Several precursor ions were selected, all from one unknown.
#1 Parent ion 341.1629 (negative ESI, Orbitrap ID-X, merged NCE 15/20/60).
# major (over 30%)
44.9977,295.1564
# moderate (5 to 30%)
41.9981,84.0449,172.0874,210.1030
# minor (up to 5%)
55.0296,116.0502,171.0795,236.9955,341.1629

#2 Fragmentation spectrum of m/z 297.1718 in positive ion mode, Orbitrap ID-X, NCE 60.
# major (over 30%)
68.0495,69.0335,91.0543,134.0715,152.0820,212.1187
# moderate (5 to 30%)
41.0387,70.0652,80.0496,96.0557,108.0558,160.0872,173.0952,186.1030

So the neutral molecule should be 296.1647 from 341.1629 as [M+HCOO]-; 296.1645 from 297.1718 as [M+H]+.
1. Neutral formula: C17H20N4O
2. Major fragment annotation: from the [M+H]+ precursor, 212.1187 C13H14N3+; 134.0715 C7H8N3+; 91.0543 C7H7+; 69.0335 C4H5O+; 68.0495 C4H6N+
3. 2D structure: C1CC(NC(=O)C2CC2)Cn2c1nnc2Cc1ccccc1
